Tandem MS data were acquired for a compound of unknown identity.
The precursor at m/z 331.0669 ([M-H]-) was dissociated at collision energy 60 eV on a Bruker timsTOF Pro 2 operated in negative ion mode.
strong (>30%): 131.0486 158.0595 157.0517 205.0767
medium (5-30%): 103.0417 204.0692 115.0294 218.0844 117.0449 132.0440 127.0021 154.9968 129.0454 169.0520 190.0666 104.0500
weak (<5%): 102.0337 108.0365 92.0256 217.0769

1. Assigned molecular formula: C15H13FN4O2S
2. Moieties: aniline nitrogen; sulfonamide; benzene ring; aryl fluoride
3. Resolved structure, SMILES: Cc1cccc(S(=O)(=O)Nc2cccc(-c3nnc[nH]3)c2)c1F
